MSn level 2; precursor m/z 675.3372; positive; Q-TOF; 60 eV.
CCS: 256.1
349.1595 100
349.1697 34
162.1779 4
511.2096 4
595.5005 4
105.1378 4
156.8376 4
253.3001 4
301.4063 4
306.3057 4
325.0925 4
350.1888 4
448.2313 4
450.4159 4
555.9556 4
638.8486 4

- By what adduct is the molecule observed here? [2M+Na]+
- What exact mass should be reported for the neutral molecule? 326.1743
- Neutral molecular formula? C18H22N4O2
- Calculate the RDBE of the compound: 10
